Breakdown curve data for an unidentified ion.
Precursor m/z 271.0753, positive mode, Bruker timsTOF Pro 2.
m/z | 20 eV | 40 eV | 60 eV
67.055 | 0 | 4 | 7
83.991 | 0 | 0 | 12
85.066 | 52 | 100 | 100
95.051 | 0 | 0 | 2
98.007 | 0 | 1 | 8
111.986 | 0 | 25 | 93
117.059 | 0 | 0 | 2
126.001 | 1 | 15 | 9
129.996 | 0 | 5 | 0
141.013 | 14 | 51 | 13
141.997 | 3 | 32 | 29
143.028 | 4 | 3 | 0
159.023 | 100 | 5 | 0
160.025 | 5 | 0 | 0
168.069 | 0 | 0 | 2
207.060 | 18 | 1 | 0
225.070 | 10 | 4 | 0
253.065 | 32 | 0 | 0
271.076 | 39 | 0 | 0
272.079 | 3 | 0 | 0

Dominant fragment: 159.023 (C5H7N2O2S+) at low energy, 85.066 (C5H9O+) at high energy.
Adduct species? [M+H]+
From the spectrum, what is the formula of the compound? C11H14N2O4S
Deduced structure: O=C(O)c1csc(CNC(=O)C2CCCCO2)n1
